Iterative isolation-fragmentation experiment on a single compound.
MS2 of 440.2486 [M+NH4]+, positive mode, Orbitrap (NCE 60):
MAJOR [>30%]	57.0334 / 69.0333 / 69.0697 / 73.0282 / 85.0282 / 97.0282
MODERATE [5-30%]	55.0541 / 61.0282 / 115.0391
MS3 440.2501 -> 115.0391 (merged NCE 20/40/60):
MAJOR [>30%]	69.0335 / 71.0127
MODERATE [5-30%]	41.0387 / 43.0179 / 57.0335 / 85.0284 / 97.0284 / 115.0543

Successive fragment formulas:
C19H38NO10+ -(C14H31NO7)-> C5H7O3+
{"formula": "C19H34O10", "class": "Fatty acyl glycosides", "np_class": "Fatty acids / Fatty acyl glycosides / Fatty acyl glycosides of mono- and disaccharides", "smiles": "C=CC(CCCCC)OC1OC(COC2OCC(O)C(O)C2O)C(O)C(O)C1O", "name": "1-Octen-3-yl primeveroside"}
